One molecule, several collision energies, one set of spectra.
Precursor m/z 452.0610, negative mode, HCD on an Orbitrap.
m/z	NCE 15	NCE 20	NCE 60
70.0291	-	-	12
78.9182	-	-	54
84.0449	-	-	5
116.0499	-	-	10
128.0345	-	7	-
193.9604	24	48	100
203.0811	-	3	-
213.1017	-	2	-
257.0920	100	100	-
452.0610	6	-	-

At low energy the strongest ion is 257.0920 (C14H13N2O3-), but at high energy 193.9604 (C8H5BrN-) outgrows it.
- Which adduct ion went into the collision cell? [M-H]-
- What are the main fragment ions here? 257.0920 C14H13N2O3-, 193.9604 C8H5BrN-, 116.0499 C8H6N-, 78.9182 Br-
- Empirical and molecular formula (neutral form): C22H20BrN3O3
- What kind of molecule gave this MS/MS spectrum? Organic acids and derivatives / Carboxylic acids and derivatives
- Elucidated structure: c1cc(Br)c2ccn(CCC(=O)NC(Cc3c[nH]c4ccccc34)C(=O)O)c2c1
